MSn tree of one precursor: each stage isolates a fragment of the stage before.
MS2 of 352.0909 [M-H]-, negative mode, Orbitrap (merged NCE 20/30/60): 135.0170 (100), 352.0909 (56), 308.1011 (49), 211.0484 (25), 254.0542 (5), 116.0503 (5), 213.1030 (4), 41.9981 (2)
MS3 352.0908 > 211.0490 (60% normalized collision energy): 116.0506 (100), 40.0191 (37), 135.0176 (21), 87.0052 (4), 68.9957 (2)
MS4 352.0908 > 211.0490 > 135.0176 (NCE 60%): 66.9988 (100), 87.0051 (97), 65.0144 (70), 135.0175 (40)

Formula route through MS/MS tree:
C16H13F3N3O3- -(C6H7NO3)-> C10H6F3N2- -(C6H4)-> C4H2F3N2-
FORMULA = C16H14F3N3O3
SMILES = O=C(O)C1CCN(C(=O)c2cccc(-n3ccc(C(F)(F)F)n3)c2)C1
